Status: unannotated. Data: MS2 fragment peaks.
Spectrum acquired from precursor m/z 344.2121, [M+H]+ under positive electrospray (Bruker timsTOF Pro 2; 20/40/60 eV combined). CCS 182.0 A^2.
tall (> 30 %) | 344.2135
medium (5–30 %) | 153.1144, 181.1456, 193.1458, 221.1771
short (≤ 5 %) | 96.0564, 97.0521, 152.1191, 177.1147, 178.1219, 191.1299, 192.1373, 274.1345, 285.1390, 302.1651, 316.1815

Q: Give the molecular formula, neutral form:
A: C15H29N5O2S
Q: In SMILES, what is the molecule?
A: CCn1c(N2CCC(S(=O)(=O)NC(C)C)C2)nnc1C(C)(C)C
